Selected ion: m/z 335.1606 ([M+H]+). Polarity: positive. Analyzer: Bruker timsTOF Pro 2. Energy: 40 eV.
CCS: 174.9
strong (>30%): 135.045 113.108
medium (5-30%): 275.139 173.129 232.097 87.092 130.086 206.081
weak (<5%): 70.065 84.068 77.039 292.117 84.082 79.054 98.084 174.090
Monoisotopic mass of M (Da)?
334.1529
Composition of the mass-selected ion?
C17H23N2O5+
Annotated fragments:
275.139 C15H19N2O3+; 232.097 C13H14NO3+; 173.129 C8H17N2O2+; 135.045 C8H7O2+; 113.108 C6H13N2+
State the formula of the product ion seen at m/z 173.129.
C8H17N2O2+
Neutral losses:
C2H4O2 (acetic acid) to 275.139
Diagnostic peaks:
135.045 = methylenedioxybenzyl or methoxybenzoyl; 77.039 = phenyl
MolecularFormula:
C17H22N2O5
What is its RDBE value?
8
Please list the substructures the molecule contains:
carboxylic acid; amide; tertiary amine; benzene ring; piperazine
What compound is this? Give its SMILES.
CC(CC(=O)O)N1CCN(C(=O)Cc2ccc3c(c2)OCO3)CC1
